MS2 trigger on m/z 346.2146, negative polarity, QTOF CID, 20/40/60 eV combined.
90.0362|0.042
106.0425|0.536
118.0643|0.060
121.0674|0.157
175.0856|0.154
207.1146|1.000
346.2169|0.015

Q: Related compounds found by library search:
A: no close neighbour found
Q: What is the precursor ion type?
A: [M-H]-
Q: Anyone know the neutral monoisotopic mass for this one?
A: 347.2209
Q: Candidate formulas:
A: C19H29N3O3 (+2.8 ppm), C17H31F2N3S (+3.5 ppm), C14H30ClN7O (+5.3 ppm); 20 CHNOPSFCl formulas within 10 ppm
Q: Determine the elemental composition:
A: C19H29N3O3
Q: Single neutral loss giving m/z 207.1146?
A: C8H13NO
Q: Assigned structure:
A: C(Cc1ccccc1OC)NC(=O)CNC(=O)NC1CCC(C)CC1
Q: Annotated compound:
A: N-[2-(2-methoxyphenyl)ethyl]-2-({[(1r,4r)-4-methylcyclohexyl]carbamoyl}amino)acetamide
